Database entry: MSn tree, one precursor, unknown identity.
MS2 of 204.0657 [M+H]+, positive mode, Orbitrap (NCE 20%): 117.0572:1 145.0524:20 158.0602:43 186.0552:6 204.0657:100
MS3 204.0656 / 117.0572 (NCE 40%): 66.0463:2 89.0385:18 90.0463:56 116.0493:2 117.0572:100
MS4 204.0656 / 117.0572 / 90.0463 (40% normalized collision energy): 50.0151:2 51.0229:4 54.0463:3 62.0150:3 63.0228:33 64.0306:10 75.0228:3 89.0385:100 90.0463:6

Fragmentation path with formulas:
C11H10NO3+, minus C3H3O3 gives C8H7N+, minus CHN gives C7H6+
formula: C11H9NO3
smiles: O=C(O)COc1cccc2cccnc12
